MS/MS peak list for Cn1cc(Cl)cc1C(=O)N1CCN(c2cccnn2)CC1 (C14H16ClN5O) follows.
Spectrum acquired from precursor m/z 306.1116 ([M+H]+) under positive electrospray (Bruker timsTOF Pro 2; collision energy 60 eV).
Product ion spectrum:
142.006|100
87.000|72
114.011|71
78.035|46
79.042|19
72.985|7
111.995|6
120.057|2
